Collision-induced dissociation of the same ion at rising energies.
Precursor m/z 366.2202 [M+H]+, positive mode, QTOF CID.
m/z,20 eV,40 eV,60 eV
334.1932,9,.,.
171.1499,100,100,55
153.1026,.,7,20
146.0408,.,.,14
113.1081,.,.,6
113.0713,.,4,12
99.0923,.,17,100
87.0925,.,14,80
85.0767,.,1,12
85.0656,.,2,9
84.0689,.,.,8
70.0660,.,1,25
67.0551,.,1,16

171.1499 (C9H19N2O+) rules the low-energy spectrum, and 99.0923 (C5H11N2+) rules the high-energy one.
1. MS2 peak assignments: 171.1499 C9H19N2O+, 153.1026 C8H13N2O+, 146.0408 C9H5FN+, 113.0713 C5H9N2O+, 99.0923 C5H11N2+, 87.0925 C4H11N2+, 85.0767 C4H9N2+, 70.0660 C4H8N+
2. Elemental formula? C19H28FN3O3
3. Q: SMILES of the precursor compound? C1CN(C(=O)NCC(OC)c2ccc(F)cc2)CCN1C1CCOCC1
